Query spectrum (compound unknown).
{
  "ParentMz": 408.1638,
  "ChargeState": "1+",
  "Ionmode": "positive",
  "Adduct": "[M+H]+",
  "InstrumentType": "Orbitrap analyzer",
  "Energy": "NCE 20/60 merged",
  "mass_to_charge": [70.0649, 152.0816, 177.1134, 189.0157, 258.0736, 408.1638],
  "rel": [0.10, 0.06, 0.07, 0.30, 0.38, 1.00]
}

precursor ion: C19H21F3N5O2+
fragments: 258.0736 C12H11F3NO2+; 189.0157 C8H4F3O2+; 177.1134 C9H13N4+; 70.0649 C4H8N+
formula: C19H20F3N5O2
smiles: O(c1cccc(C(=O)N2CCN(C3=CC4=NCC(C)N4C=N3)CC2)c1)C(F)(F)F
name: 1-{3-METHYL-2H,3H-IMIDAZO[1,2-C]PYRIMIDIN-7-YL}-4-[3-(TRIFLUOROMETHOXY)BENZOYL]PIPERAZINE
